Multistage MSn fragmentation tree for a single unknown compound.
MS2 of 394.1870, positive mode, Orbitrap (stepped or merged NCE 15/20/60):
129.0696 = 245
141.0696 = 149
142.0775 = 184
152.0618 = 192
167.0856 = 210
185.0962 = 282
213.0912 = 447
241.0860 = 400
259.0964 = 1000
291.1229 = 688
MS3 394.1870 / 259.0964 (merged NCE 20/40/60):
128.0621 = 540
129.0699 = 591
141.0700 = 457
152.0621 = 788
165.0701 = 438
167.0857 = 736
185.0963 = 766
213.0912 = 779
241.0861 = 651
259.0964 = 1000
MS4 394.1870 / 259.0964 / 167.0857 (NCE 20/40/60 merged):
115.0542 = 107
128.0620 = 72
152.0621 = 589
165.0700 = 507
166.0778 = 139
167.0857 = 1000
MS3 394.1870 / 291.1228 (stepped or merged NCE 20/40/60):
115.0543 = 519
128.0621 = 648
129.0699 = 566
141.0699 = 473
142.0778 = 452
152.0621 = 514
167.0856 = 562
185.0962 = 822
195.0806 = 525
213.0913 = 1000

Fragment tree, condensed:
C20H28NO7+, minus C5H13NO3 gives C15H15O4+
C20H28NO7+, minus C4H9NO2 gives C16H19O5+
What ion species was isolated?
[M+NH4]+
Formula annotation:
C20H24O7
Ontology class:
Terpene lactones
What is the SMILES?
C=C(C)C(=O)OC1C(C=O)=CCCC(CO)=CC2OC(=O)C(=C)C2C1OC
